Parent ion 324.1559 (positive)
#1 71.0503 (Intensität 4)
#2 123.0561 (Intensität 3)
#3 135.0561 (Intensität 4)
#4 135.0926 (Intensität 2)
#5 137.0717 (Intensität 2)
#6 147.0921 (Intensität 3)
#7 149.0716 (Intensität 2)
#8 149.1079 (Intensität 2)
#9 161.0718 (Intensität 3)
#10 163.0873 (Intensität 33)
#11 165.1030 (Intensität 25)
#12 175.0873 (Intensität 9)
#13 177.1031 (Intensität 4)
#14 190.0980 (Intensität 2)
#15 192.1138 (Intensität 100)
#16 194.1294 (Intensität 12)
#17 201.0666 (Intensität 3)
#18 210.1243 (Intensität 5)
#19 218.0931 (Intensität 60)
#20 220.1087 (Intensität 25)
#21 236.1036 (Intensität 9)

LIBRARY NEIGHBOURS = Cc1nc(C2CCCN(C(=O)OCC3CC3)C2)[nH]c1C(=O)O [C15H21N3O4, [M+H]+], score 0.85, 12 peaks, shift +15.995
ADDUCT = [M+H]+
FORMULA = C15H21N3O5
FRAGMENTS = 218.0931 C11H12N3O2+, 192.1138 C10H14N3O+, 163.0873 C9H11N2O+
RDBE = 7
SMILES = Cc1nc(C2CCCN(C(=O)OC3CCOC3)C2)[nH]c1C(=O)O
NAME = 4-methyl-2-{1-[(oxolan-3-yloxy)carbonyl]piperidin-3-yl}-1H-imidazole-5-carboxylic acid
INSTRUMENT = Bruker timsTOF Pro 2
COLLISION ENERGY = 40 eV
CCS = 176.1
